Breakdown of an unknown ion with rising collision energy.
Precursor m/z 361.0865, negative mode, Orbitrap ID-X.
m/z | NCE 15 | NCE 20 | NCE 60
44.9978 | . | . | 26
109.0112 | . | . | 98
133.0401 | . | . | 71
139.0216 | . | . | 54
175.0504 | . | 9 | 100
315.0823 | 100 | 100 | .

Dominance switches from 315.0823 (C16H15N2O3S-) to 175.0504 (C9H7N2O2-) across the collision energy range.
{"adduct": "[M+HCOO]-", "fragments": "315.0823 C16H15N2O3S-; 175.0504 C9H7N2O2-; 139.0216 C7H7OS-; 133.0401 C7H5N2O-; 109.0112 C6H5S-", "formula": "C16H16N2O3S", "smiles": "CC(=O)Nc1cccc(NC(=O)c2cc3c(s2)CCOC3)c1", "name": "N-(3-acetamidophenyl)-4H,6H,7H-thieno[3,2-c]pyran-2-carboxamide"}
